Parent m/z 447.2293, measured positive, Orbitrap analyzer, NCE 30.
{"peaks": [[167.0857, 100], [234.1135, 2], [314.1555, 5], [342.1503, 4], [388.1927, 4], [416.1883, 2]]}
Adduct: [M+H]+
Neutral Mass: 446.2206
Candidate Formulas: C20H35F4O4P (+2.5 ppm), C27H30N2O4 (+3.3 ppm), C19H40ClFN2O2S2 (+3.7 ppm); 69 CHNOPSFCl formulas within 5 ppm
Formula: C27H30N2O4
Smiles: CCOC(=O)C12CCCC=C1N(Cc1ccc(-c3ccccc3)cc1)C(=O)C2CC(=O)NC
Name: Fumarate hydratase-IN-1
